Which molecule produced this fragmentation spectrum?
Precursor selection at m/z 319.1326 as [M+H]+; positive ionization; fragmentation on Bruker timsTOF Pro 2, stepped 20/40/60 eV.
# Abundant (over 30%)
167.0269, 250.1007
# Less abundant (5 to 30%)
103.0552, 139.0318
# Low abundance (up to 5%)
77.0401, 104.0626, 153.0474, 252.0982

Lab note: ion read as [M+H]+, so M = 319.1326 - 1.0073 = 318.1253 Da.
Of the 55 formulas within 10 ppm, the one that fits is C16H19ClN4O (+1.8 ppm, RDBE 9).
Main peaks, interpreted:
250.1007 C14H17ClNO+, loss of C2H3N3
167.0269 C9H8ClO+, loss of C7H12N4
139.0318 C8H8Cl+, loss of C8H12N4O
104.0626 C8H8+, loss of C8H12ClN4O
103.0552 C8H7+, loss of C8H13ClN4O
Fragment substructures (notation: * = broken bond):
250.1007 *CC1CCCN1C(=O)c1cc(C)c(C)cc1Cl
167.0269 *C(=O)c1cc(C)c(C)cc1Cl
139.0318 *c1cc(C)c(C)cc1Cl
104.0626 *c1cc(C)c(C)cc1*
Identified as Cc1cc(Cl)c(C(=O)N2CCCC2Cn2ccnn2)cc1C (molecular formula C16H19ClN4O).
Stereochemistry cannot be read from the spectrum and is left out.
